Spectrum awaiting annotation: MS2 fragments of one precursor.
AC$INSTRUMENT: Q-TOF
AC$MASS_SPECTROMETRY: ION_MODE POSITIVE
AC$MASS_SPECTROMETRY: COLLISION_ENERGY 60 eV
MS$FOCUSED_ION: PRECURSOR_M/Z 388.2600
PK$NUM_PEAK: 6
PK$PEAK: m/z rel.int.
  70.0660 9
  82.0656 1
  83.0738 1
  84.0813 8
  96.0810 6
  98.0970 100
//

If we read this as [M+H]+, the neutral should be 388.2600 - 1.0073 = 387.2527 Da.
Tolerance 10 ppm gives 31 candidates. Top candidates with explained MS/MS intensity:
C22H33N3O3 +1.4 ppm, 100%
C20H30FN7 -5.0 ppm, 100%
C22H33F4N -5.7 ppm, 100%
Coverage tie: C22H33N3O3 and C20H30FN7. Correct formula C22H33N3O3, mass error +1.4 ppm, RDBE 8.
Fragment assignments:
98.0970 C6H12N+, loss of C16H22N2O3
96.0810 C6H10N+, loss of C16H24N2O3
84.0813 C5H10N+, loss of C17H24N2O3; tetrahydropyridinium (piperidine type)
70.0660 C4H8N+, loss of C18H26N2O3
Explained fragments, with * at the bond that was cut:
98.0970 *C1CCCN(C)C1
96.0810 *C1CCCN(C)C1
The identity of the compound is CC=Cc1ccc(OCC(=O)N2CCN(C3CCCN(C)C3)CC2)c(OC)c1, formula C22H33N3O3.
